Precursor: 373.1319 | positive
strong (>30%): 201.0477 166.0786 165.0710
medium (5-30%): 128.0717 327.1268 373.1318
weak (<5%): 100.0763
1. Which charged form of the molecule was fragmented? [M+H]+
2. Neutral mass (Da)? 372.1241
3. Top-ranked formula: C20H21ClN2O3
4. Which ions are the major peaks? 327.1268 C19H20ClN2O+, 201.0477 C13H10Cl+, 166.0786 C13H10+, 165.0710 C13H9+, 128.0717 C6H10NO2+, 100.0763 C5H10NO+
5. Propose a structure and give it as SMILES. O=C(CN1CCCC1C(=O)O)NC(c1ccccc1)c1cccc(Cl)c1
6. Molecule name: (2R)-1-({[(3-chlorophenyl)(phenyl)methyl]carbamoyl}methyl)pyrrolidine-2-carboxylic acid
7. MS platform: Bruker timsTOF Pro 2
8. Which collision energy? stepped 20/40/60 eV
9. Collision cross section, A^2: 195.3
